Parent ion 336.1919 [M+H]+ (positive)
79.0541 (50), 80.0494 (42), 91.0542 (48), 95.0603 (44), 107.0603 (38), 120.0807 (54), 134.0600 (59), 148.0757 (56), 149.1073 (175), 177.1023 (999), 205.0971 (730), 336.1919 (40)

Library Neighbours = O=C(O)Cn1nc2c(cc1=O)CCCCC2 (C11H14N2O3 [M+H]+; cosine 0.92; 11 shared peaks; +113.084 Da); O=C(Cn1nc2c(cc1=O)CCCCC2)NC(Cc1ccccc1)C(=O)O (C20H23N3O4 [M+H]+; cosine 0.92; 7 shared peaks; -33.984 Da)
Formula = C17H25N3O4
Precursor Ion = C17H26N3O4+
Fragments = 205.0971 C11H13N2O2+; 177.1023 C10H13N2O+; 149.1073 C9H13N2+; 148.0757 C9H10NO+; 134.0600 C8H8NO+
Smiles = CC(C)CC(NC(=O)Cn1nc2c(cc1=O)CCCCC2)C(=O)O
Name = 4-Methyl-2-(2-(3-oxo-2H,3H,5H,6H,7H,8H,9H-cyclohepta(C)pyridazin-2-YL)acetamido)pentanoic acid
Instrument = Orbitrap ID-X, MSn scans merged into one pseudo-MS2
Collision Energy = NCE 15/20/40/60 merged
